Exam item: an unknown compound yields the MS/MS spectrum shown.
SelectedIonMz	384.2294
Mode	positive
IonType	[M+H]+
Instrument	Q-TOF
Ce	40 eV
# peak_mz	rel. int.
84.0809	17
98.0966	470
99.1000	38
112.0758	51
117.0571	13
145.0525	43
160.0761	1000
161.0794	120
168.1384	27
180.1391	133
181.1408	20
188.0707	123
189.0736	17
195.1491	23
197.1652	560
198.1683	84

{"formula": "C22H29N3O3", "groups": "amide, lactam, methoxy, benzene ring, indole, piperidine", "smiles": "COc1ccc2[nH]cc(CC(=O)N3CCC(CN4CCCCC4=O)CC3)c2c1", "name": "1-({1-[2-(5-methoxy-1H-indol-3-yl)acetyl]piperidin-4-yl}methyl)piperidin-2-one"}
